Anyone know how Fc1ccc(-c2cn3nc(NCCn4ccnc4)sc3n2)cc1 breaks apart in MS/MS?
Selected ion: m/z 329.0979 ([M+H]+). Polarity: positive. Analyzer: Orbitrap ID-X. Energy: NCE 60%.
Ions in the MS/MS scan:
strong (>30%): 69.045 [C3H5N2+] 82.052 [C4H6N2+] 135.048 71.990 120.037
medium (5-30%): 81.045 [C4H5N2+] 189.070 166.012
